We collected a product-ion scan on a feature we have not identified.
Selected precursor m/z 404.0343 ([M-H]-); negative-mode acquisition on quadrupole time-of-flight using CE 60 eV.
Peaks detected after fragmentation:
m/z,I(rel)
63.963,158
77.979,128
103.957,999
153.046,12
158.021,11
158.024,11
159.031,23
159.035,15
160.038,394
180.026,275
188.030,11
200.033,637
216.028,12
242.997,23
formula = C17H15ClF3NO3S
groups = amide, benzene ring, trifluoromethyl, aryl chloride
smiles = CC(c1ccc(Cl)cc1)S(=O)(=O)CC(=O)Nc1ccc(C(F)(F)F)cc1
